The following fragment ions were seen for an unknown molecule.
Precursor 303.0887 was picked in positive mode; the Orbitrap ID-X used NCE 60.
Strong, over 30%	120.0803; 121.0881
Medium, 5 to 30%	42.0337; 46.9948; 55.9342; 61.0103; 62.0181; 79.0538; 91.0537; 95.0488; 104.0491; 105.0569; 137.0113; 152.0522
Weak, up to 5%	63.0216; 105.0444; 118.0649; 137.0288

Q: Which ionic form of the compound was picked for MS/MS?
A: [M+H]+
Q: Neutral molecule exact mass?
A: 302.0813
Q: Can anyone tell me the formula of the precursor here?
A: C12H14F3N4S+
Q: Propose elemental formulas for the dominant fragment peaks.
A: 120.0803 C8H10N+; 118.0649 C8H8N+; 104.0491 C7H6N+; 91.0537 C7H7+; 79.0538 C6H7+; 42.0337 C2H4N+
Q: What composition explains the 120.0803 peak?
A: C8H10N+
Q: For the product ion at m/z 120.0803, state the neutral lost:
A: C4H4F3N3S
Q: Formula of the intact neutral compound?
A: C12H13F3N4S
Q: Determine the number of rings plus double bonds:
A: 7
Q: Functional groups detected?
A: aniline nitrogen, benzene ring, trifluoromethyl
Q: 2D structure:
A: CN(C)c1cccc(-n2c(C(F)(F)F)nn(C)c2=S)c1
